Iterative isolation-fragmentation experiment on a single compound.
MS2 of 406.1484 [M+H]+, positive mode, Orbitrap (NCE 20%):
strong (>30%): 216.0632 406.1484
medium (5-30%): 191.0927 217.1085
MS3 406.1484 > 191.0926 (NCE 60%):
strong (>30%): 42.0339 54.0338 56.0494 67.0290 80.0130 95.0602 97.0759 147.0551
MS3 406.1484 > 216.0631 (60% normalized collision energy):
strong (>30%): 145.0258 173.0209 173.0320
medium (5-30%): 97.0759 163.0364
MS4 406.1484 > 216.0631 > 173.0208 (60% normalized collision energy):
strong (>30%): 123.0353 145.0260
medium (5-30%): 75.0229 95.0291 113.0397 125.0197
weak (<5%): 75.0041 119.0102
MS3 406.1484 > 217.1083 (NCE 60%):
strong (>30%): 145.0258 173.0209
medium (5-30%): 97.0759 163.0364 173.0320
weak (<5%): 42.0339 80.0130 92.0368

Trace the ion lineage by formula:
C19H19F3N5O2+ -(C10H8F3NO)-> C9H11N4O+
C19H19F3N5O2+ -(C9H10N4O)-> C10H9F3NO+ -(C2H5N)-> C8H4F3O+
C19H19F3N5O2+ -(C8H6F3NO)-> C11H13N4O+
Assigned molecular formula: C19H18F3N5O2. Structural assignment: Cc1cc(C)n(-c2ccc(=O)n(CCNC(=O)c3cccc(C(F)(F)F)c3)n2)n1.
